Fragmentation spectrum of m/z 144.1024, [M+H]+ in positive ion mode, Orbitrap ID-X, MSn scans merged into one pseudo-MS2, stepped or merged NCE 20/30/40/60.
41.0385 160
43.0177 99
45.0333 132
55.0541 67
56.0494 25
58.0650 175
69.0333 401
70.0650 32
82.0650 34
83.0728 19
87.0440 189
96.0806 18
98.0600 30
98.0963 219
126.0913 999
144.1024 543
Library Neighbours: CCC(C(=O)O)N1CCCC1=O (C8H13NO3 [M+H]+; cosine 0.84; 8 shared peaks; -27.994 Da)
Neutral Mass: 143.0946
Candidate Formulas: C7H13NO2 (+3.5 ppm)
Formula: C7H13NO2
Precursor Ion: C7H14NO2+
Fragments: 126.0913 C7H12NO+; 98.0963 C6H12N+; 87.0440 C4H7O2+; 69.0333 C4H5O+; 58.0650 C3H8N+; 45.0333 C2H5O+; 43.0177 C2H3O+; 41.0385 C3H5+
Neutral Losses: H2O (water) to 126.0913; CH2O2 (formic acid (or H2O + CO)) to 98.0963
Smiles: CCC1NCCC1C(=O)O
Name: 2-ethylpyrrolidine-3-carboxylic acid
